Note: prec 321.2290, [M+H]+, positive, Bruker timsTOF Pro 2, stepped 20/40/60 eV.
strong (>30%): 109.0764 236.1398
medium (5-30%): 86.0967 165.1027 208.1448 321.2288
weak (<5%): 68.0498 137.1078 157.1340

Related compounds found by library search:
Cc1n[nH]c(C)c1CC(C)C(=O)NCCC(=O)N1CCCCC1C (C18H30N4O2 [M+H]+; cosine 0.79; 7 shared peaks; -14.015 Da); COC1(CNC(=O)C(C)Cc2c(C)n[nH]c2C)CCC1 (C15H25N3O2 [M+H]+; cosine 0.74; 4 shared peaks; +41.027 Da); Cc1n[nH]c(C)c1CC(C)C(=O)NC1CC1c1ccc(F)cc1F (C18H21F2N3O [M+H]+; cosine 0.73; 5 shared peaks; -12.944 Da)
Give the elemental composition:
C17H28N4O2
Formula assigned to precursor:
C17H29N4O2+
Which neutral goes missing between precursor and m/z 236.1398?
C5H11N
What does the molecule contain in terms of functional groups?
amide; pyrazole
Proposed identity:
N-[1-(cyclopentylcarbamoyl)ethyl]-3-(3,5-dimethyl-1H-pyrazol-4-yl)-2-methylpropanamide
In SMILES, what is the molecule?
Cc1n[nH]c(C)c1CC(C)C(=O)NC(C)C(=O)NC1CCCC1
